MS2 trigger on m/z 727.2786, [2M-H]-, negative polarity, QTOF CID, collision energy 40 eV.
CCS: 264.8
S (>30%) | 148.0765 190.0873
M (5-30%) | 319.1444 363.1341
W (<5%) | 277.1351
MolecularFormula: C21H20N2O4. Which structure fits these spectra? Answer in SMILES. CC(=O)N1C=Cc2ccccc2C1CC(=O)NC(C(=O)O)c1ccccc1. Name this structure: 2-[2-(2-acetyl-1,2-dihydroisoquinolin-1-yl)acetamido]-2-phenylacetic acid.
